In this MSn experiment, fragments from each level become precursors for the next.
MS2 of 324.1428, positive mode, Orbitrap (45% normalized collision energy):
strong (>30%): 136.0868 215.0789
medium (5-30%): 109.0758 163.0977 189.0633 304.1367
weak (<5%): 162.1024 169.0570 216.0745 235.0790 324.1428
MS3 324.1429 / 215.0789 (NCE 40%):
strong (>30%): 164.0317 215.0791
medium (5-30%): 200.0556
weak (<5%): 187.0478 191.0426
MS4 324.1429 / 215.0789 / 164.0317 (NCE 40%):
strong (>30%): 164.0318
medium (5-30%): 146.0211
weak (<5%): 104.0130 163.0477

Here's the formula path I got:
C15H17F3N5+, minus C5H7N3 gives C10H10F3N2+, minus CH6FN gives C9H4F2N+
The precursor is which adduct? [M+H]+. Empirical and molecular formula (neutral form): C15H16F3N5. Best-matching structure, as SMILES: Cc1cncnc1N1CCN(c2ccc(C(F)(F)F)cn2)CC1.
